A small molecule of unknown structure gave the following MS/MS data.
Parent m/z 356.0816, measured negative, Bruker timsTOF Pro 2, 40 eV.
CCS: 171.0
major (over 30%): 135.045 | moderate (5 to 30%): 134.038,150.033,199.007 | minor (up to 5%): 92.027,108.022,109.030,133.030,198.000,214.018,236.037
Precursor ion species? [M-H]-. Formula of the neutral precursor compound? C15H19NO7S. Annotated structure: COCC1(C(=O)O)CCCN1S(=O)(=O)c1cccc2c1OCCO2. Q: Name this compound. 1-(2,3-dihydro-1,4-benzodioxine-5-sulfonyl)-2-(methoxymethyl)pyrrolidine-2-carboxylic acid.
